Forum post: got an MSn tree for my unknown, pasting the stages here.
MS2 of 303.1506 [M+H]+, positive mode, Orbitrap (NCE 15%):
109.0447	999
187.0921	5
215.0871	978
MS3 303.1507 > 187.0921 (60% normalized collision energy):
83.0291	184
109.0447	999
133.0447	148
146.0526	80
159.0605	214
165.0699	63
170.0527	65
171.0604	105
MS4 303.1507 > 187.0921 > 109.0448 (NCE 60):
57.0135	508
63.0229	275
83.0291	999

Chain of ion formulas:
C17H20FN2O2+ -(C4H8N2O2)-> C13H12F+ -(C6H6)-> C7H6F+
Formula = C17H19FN2O2
Name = Priralfinamide
Smiles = C(Oc1ccc(CNC(C)C(N)=O)cc1)c1ccccc1F
